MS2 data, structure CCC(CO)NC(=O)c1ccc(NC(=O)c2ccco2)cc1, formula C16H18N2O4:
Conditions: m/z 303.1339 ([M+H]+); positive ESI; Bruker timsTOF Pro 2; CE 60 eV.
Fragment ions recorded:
- S (>30%): 95.0134 [C5H3O2+]
- M (5-30%): 93.0337	121.0294
- W (<5%): 94.0292 [C5H4NO+]
